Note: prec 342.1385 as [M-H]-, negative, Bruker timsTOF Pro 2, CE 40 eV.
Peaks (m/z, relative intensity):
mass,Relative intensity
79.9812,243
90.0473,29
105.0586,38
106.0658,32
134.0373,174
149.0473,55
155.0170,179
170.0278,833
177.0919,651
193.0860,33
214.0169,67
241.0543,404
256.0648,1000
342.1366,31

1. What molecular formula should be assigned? C16H25NO5S
2. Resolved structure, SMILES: Cc1ccc(S(=O)(=O)NCC(O)C(C)C)cc1C(=O)OC(C)C
